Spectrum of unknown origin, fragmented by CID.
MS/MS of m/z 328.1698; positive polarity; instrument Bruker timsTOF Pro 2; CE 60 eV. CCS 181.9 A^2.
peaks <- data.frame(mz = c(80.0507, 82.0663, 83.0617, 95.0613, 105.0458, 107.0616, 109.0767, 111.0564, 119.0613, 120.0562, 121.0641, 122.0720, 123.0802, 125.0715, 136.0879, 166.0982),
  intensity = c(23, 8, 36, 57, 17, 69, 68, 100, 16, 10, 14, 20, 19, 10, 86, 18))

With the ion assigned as [M+H]+, the free molecule has mass 328.1698 - 1.0073 = 327.1625.
My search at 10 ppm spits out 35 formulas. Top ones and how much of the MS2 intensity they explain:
C13H19F2N7O +1.9 ppm, 100%
C15H25N3O3S +2.6 ppm, 100%
C13H22FN7S -4.9 ppm, 100%
C12H21N7O4 -9.1 ppm, 100%
C15H22FN3O4 +9.4 ppm, 100%
C15H25N3O3S or C12H21N7O4? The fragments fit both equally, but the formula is C15H25N3O3S (+2.6 ppm, RDBE 5).
Peak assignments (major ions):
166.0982 C8H12N3O+, loss of C7H14O2S
136.0879 C7H10N3+, loss of C8H16O3S
122.0720 C6H8N3+, loss of C9H18O3S
111.0564 C5H7N2O+, loss of C10H19NO2S
109.0767 C6H9N2+, loss of C9H17NO3S
107.0616 C6H7N2+, loss of C9H19NO3S
95.0613 C5H7N2+, loss of C10H19NO3S
83.0617 C4H7N2+, loss of C11H19NO3S
80.0507 C5H6N+, loss of C10H20N2O3S
Which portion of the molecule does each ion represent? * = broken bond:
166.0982 *N1CCOC(c2cnn(C)c2)C1
111.0564 *OC(*)c1cnn(C)c1
109.0767 *CC(*)c1cnn(C)c1
107.0616 *CC(*)c1cnn(C)c1
Conclusion: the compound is Cn1cc(C2CN(S(=O)(=O)CC3CCCCC3)CCO2)cn1, formula C15H25N3O3S.
